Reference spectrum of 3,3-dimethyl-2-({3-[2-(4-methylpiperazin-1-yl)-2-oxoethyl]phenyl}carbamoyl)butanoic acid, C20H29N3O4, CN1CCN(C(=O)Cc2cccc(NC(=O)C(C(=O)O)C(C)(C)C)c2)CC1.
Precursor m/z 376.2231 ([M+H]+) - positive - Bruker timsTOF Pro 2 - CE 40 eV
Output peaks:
101.108	100
204.139	29
289.191	22
234.161	19
202.050	13
99.092	10
314.222	10
174.056	10
106.066	10
191.118	8
132.045	6
248.128	5
258.160	5
146.061	4
192.067	4
332.233	4
301.192	3
148.077	3
275.175	3
232.133	2
